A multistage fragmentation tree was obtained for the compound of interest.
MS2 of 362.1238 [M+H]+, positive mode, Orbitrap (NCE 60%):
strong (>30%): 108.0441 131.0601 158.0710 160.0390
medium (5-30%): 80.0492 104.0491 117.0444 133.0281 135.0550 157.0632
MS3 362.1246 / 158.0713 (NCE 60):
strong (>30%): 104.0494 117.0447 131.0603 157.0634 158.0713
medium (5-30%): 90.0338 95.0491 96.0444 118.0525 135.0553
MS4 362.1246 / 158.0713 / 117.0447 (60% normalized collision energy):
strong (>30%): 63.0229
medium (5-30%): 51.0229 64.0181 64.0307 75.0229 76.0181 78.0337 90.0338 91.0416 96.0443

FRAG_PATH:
C19H16N5O3+, minus C10H8N2O3 gives C9H8N3+, minus C2H3N gives C7H5N2+
Formula: C19H15N5O3
Smiles: O=C(CN1C(=O)c2ccccc2C1=O)NCc1cccnc1-n1ccnc1
